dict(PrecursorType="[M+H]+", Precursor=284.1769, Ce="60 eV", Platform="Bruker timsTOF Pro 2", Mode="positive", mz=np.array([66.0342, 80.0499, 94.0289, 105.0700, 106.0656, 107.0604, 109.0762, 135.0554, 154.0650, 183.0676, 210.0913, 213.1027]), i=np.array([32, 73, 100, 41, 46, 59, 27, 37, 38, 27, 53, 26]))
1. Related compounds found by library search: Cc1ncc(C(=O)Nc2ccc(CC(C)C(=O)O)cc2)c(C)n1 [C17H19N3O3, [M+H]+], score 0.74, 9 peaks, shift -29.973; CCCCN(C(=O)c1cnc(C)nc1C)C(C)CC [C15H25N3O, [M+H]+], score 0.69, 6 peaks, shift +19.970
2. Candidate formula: C17H21N3O
3. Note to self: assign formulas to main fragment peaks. 135.0554 C7H7N2O+; 109.0762 C6H9N2+; 107.0604 C6H7N2+; 105.0700 C8H9+
4. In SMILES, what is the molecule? C(C)c1cc(NC(=O)c2cnc(C)nc2C)ccc1CC
5. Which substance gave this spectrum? N-(3,4-diethylphenyl)-2,4-dimethylpyrimidine-5-carboxamide
